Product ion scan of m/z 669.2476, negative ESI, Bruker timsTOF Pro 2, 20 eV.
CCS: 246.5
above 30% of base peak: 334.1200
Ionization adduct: [2M-H]-
Give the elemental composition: C19H17N3O3
Formula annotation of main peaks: 334.1200 C19H16N3O3-
